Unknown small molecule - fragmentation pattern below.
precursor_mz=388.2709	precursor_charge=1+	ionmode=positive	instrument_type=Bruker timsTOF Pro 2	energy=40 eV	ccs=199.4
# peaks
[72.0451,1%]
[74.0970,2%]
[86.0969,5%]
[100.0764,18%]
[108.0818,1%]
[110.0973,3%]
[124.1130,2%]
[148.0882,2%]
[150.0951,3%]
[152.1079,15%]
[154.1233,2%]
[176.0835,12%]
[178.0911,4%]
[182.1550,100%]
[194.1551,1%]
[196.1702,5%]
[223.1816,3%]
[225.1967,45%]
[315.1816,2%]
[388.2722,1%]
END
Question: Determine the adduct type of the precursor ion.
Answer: [M+H]+
Question: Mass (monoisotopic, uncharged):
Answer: 387.2634
Question: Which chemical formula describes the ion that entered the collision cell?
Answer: C21H34N5O2+
Question: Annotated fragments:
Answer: 225.1967 C13H25N2O+; 182.1550 C11H20NO+; 100.0764 C5H10NO+
Question: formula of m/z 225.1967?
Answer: C13H25N2O+
Question: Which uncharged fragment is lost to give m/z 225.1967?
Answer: C8H9N3O
Question: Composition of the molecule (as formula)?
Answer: C21H33N5O2
Question: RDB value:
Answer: 8
Question: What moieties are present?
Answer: amide; tertiary amine; piperidine; pyrazole
Question: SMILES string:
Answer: CCN(CC)C(=O)CCC1CCN(Cc2cc(-c3cnn(C)c3C)no2)CC1
